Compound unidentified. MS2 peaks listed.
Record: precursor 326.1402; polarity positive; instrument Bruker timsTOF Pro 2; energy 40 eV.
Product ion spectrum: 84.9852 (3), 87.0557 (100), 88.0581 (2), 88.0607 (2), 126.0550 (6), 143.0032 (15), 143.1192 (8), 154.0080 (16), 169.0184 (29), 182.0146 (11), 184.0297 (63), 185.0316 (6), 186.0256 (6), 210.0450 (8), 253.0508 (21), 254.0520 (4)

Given [M+H]+, one obtains M = 326.1402 - 1.0073 = 325.1329 Da.
10 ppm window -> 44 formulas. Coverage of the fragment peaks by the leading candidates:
C9H20FN7O3S -1.0 ppm, 86%
C10H24N5O3PS -2.5 ppm, 86%
C12H19N7O2S +2.6 ppm, 96%
Preferred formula C12H19N7O2S -- +2.6 ppm, RDBE 7, strongest fragment support.
Interpreting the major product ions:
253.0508 C8H9N6O2S+, loss of C4H11N
210.0450 C7H8N5OS+, loss of C5H12N2O
184.0297 C5H6N5OS+, loss of C7H14N2O
182.0146 C5H4N5OS+, loss of C7H16N2O
143.1192 C7H15N2O+, loss of C5H5N5OS
87.0557 C3H7N2O+, loss of C9H13N5OS
Likely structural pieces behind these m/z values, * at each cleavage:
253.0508 *C(=O)NCCSc1nnc2nc(O)c(C)nn12
210.0450 *CCSc1nnc2nc(O)c(C)nn12
184.0297 *Sc1nnc2nc(O)c(C)nn12
182.0146 *Sc1nnc2nc(O)c(C)nn12
Best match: Cc1nn2c(SCCNC(=O)NC(C)(C)C)nnc2nc1O [C12H19N7O2S]
